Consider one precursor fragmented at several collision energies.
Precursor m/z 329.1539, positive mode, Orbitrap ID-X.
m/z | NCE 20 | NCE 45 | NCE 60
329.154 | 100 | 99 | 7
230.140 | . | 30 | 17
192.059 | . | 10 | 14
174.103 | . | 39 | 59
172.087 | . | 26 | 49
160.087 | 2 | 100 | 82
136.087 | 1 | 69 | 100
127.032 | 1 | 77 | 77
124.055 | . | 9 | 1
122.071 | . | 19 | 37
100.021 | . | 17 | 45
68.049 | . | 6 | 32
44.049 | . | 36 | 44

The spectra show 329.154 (C16H21N6S+) as the strongest signal at low energy, with 136.087 (C7H10N3+) taking its place at high energy.
adduct	[M+H]+
formula	C16H20N6S
smiles	Cc1ccnc(N2CC3CN(c4nc(C5CC5)ns4)CC3C2)n1
